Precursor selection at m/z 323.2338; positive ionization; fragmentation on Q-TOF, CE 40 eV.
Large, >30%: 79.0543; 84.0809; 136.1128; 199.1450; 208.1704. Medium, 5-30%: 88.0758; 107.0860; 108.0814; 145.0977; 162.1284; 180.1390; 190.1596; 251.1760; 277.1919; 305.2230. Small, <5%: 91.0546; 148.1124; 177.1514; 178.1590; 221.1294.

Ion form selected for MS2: [M+H]+. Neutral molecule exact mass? 322.2256. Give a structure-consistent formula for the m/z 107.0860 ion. C8H11+. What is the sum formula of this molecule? C18H30N2O3. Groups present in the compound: amide, tertiary amine, morpholine. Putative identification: 2-[(1S,2R,4R)-6',6'-dimethylspiro[bicyclo[2.2.1]heptane-2,2'-morpholin]-4'-yl]-1-(morpholin-4-yl)ethan-1-one. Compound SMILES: CC1(C)CN(CC(=O)N2CCOCC2)CC2(CC3CCC2C3)O1.
